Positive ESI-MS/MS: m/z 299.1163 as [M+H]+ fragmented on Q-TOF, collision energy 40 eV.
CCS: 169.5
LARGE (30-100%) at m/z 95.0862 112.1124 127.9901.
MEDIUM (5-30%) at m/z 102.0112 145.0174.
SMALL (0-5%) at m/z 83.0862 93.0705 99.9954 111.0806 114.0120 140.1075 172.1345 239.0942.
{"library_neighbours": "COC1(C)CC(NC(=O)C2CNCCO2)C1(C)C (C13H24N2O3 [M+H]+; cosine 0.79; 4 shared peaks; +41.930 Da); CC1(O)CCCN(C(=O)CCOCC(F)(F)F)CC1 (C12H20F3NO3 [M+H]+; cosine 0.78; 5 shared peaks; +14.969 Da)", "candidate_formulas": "C14H19ClN2O3 (+2.0 ppm), C14H19ClF4 (-7.1 ppm), C15H14N4O3 (+8.2 ppm); 38 CHNOPSFCl formulas within 10 ppm", "formula": "C14H19ClN2O3", "fragments": "145.0174 C5H6ClN2O+; 127.9901 C5H3ClNO+; 112.1124 C7H14N+; 102.0112 C4H5ClN+; 95.0862 C7H11+", "smiles": "C(NC(=O)c1cc(Cl)c[nH]1)C1(C(=O)OC)CCCCC1"}
